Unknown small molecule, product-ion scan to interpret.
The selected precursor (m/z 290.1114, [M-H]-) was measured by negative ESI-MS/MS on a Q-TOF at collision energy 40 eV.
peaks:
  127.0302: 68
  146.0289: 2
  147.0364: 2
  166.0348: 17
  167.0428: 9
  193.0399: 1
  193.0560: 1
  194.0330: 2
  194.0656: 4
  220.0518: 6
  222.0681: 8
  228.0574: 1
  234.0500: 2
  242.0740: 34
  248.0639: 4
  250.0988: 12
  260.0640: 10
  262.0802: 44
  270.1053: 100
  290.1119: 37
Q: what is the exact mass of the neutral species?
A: 291.1183
Q: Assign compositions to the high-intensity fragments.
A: 270.1053 C15H13FN3O-; 262.0802 C13H10F2N3O-; 260.0640 C13H8F2N3O-; 250.0988 C15H12N3O-; 242.0740 C13H9FN3O-; 167.0428 C8H5F2N2-; 166.0348 C8H4F2N2-; 127.0302 C8H3N2-
Q: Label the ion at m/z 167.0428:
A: C8H5F2N2-
Q: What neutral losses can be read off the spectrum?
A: FH (hydrogen fluoride) to 270.1053, C2H4 (ethylene) to 262.0802
Q: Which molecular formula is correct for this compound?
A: C15H15F2N3O
Q: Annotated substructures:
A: amide, benzene ring, pyrrolidine, imidazole
Q: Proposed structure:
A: O=C(c1ccc2[nH]c(C(F)F)nc2c1)N1CC2CCC2C1
